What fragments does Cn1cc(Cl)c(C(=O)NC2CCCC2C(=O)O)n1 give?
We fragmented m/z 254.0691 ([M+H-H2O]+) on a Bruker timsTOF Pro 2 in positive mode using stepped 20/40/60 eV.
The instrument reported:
+++ (30-100%): 95.049 [C6H7O+]. ++ (5-30%): 67.054 [C5H7+]; 143.001 [C5H4ClN2O+]; 160.028 [C5H7ClN3O+]; 254.069 [C11H13ClN3O2+]. + (0-5%): 65.039 [C5H5+].
